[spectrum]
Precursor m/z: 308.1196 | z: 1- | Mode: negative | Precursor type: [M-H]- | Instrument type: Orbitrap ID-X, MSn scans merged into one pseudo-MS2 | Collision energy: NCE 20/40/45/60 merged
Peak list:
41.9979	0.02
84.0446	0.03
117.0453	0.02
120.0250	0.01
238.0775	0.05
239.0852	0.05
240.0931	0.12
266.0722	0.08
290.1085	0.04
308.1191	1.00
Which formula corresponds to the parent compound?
C18H16FN3O
Please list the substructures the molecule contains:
amide; benzene ring; pyridine; imidazole; aryl fluoride
Structural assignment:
Cc1ccn2c(NC(=O)C3CC3)c(-c3ccc(F)cc3)nc2c1
